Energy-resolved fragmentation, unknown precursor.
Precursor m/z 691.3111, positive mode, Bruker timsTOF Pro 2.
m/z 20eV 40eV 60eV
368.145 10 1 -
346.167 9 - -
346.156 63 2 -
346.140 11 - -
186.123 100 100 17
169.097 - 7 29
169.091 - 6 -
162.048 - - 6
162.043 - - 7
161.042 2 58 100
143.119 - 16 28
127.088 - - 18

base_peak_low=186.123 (C8H16N3O2+); base_peak_high=161.042 (C10H9S+)
Q: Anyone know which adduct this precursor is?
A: [2M+H]+
Q: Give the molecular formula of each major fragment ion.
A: 186.123 C8H16N3O2+; 169.097 C8H13N2O2+; 161.042 C10H9S+; 143.119 C7H15N2O+; 127.088 C6H11N2O+
Q: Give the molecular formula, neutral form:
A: C18H23N3O2S
Q: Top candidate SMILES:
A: CC(=O)N1CCCN(C(=O)NC(C)c2csc3ccccc23)CC1
Q: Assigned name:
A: 4-acetyl-N-[1-(1-benzothiophen-3-yl)ethyl]-1,4-diazepane-1-carboxamide
